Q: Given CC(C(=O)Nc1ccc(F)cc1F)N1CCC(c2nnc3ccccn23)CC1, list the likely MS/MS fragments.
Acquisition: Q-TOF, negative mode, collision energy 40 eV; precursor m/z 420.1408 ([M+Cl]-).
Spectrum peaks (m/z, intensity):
- +++ (above 30% of base peak): 364.1576 [C20H19FN5O-] / 136.0203 [C7H3FNO-]
- ++ (5-30%): 239.1308 [C14H15N4-] / 191.0630 / 166.0676 [C9H9FNO-] / 160.0888 / 126.0358 / 125.0286
CCS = 197.5
